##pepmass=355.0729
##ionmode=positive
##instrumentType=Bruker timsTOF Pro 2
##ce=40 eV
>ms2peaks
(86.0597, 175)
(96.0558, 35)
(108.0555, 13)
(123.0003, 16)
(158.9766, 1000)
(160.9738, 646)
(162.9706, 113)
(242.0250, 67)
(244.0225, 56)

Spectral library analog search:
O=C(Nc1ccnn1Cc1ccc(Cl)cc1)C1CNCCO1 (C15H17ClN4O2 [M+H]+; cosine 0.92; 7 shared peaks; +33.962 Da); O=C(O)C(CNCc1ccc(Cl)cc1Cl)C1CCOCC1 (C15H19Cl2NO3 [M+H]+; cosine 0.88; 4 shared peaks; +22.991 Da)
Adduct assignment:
[M+H]+
Exact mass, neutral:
354.0650
Top-ranked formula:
C15H16Cl2N4O2
RDBE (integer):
9
Notes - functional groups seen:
amide; secondary amine; benzene ring; morpholine; pyrazole; aryl chloride
What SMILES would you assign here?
O=C(Nc1ccnn1Cc1ccc(Cl)cc1Cl)C1CNCCO1
